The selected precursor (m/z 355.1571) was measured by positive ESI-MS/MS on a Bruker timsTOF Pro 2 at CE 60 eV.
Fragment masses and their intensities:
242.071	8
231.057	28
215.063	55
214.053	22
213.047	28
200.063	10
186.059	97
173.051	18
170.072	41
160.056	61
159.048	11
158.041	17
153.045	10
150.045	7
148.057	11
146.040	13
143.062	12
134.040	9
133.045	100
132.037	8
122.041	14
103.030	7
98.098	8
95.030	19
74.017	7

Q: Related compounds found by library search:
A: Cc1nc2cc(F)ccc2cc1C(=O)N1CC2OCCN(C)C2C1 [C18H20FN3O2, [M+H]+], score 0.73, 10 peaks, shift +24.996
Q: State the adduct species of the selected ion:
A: [M+H]+
Q: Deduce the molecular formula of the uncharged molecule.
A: C19H19FN4O2
Q: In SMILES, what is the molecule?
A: CN(C)CC1(c2nc(-c3ccc(Oc4ccc(F)cc4)nc3)no2)CC1
